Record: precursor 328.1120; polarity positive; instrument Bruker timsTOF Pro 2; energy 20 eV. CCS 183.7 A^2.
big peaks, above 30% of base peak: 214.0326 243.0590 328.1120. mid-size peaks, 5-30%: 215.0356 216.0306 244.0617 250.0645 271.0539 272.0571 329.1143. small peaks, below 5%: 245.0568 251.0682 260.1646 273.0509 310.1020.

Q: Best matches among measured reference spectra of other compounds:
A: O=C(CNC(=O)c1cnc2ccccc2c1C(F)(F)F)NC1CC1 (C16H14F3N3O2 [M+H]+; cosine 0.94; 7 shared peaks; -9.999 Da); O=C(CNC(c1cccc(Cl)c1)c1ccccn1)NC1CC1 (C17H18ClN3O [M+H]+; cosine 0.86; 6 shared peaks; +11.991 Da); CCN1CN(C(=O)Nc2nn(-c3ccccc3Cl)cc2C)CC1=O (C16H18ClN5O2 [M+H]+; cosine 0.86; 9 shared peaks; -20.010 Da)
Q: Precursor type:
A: [M+H]+
Q: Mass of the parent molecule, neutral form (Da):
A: 327.1041
Q: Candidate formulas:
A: C17H17N3O2S (+1.8 ppm), C8H16F2N7O3P (+8.2 ppm), C10H22N3O5PS (+9.0 ppm); 57 CHNOPSFCl formulas within 10 ppm
Q: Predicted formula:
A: C17H17N3O2S
Q: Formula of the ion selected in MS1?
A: C17H18N3O2S+
Q: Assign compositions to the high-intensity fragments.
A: 271.0539 C14H11N2O2S+, 250.0645 C11H12N3O2S+, 243.0590 C13H11N2OS+, 214.0326 C12H8NOS+
Q: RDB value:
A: 11
Q: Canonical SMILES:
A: C=CCNC(=O)CNC(=O)c1cccnc1Sc1ccccc1
